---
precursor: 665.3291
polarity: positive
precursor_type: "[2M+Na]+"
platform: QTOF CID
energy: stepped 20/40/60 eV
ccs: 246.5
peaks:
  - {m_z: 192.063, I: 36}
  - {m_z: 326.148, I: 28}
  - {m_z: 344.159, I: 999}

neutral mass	321.1689
formula	C16H23N3O4
fragments	344.159 C16H23N3NaO4+; 192.063 C8H11NNaO3+
groups	amide, lactam, alcohol, methoxy, pyridine
smiles	COCCc1ccnc(NC(=O)CN2CCCCC(O)C2=O)c1
